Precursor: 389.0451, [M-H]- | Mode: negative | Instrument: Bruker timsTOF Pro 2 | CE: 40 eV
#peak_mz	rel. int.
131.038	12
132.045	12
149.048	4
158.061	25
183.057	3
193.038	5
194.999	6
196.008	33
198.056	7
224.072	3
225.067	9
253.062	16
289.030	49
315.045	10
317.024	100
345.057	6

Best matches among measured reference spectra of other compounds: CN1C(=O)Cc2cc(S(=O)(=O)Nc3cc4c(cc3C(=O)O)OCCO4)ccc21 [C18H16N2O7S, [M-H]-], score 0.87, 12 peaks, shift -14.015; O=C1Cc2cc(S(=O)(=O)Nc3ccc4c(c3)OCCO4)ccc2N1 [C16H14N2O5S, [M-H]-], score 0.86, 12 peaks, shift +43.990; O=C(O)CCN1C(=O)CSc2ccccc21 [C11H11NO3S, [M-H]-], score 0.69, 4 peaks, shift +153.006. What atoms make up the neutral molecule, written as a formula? C17H14N2O7S. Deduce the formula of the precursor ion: C17H13N2O7S-. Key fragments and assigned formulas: 317.024 C14H9N2O5S-, 289.030 C13H9N2O4S-, 196.008 C8H6NO3S-, 132.045 C8H6NO-, 131.038 C8H5NO-. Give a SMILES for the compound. O=C1Cc2cc(S(=O)(=O)Nc3cc4c(cc3C(=O)O)OCCO4)ccc2N1. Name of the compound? 7-(2-oxo-2,3-dihydro-1H-indole-5-sulfonamido)-2,3-dihydro-1,4-benzodioxine-6-carboxylic acid.
